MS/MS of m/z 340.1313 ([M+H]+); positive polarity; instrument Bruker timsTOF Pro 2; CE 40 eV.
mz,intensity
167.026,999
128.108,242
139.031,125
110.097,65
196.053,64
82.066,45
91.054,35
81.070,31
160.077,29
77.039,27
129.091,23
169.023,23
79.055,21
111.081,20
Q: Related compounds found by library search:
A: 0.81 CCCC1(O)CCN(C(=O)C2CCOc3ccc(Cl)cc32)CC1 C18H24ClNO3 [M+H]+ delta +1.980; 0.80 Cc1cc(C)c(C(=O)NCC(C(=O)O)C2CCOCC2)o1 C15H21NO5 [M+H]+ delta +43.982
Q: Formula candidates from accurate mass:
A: C17H22ClNO4 (+0.8 ppm), C15H27ClFNS2 (-5.1 ppm), C10H19ClFN7O3 (+5.4 ppm), C10H21N5O6S (+8.2 ppm), C13H18ClN7O2 (+8.8 ppm); 59 CHNOPSFCl formulas within 10 ppm
Q: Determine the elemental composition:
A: C17H22ClNO4
Q: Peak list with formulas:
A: 196.053 C10H11ClNO+; 167.026 C9H8ClO+; 139.031 C8H8Cl+; 128.108 C7H14NO+; 110.097 C7H12N+
Q: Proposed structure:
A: O=C(Cc1cc(Cl)cc2c1OCC2)NCC(O)C1CCOCC1
